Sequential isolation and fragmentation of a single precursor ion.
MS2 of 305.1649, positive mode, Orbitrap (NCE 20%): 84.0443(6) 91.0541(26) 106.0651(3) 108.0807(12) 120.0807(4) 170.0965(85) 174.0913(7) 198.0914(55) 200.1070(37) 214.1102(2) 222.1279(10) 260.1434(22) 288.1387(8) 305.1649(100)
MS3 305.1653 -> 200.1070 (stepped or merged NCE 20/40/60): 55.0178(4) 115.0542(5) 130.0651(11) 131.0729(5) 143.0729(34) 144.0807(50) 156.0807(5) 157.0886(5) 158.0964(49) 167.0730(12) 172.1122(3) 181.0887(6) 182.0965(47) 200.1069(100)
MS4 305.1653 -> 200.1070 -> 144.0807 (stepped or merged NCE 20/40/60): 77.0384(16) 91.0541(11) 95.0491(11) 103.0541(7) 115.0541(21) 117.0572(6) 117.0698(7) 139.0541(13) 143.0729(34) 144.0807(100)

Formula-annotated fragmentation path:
C20H21N2O+ -(C7H7N)-> C13H14NO+ -(C3H4O)-> C10H10N+
Ion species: [M+H]+
Empirical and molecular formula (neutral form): C20H20N2O
Known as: 1-benzyl-5-(2-methyl-1H-indol-3-yl)-2-pyrrolidinone
Inferred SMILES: Cc1[nH]c2ccccc2c1C1CCC(=O)N1Cc1ccccc1
